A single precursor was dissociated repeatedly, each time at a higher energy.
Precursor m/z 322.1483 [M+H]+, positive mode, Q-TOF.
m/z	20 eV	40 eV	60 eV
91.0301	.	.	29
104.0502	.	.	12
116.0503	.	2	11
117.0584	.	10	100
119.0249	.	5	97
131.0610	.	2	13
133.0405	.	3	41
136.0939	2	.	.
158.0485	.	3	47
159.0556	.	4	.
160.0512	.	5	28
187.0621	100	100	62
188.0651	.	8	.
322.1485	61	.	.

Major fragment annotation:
187.0621 C9H7N4O+; 160.0512 C8H6N3O+; 133.0405 C7H5N2O+; 131.0610 C5H8FN2O+; 119.0249 C6H3N2O+; 116.0503 C5H7FNO+
Formula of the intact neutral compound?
C15H17F2N5O
Which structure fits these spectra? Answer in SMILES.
c1cc(NC(=O)N2CCC(F)(F)C(C)C2)cnc1-n1cccn1
Record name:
4,4-difluoro-3-methyl-N-[6-(1H-pyrazol-1-yl)pyridin-3-yl]piperidine-1-carboxamide
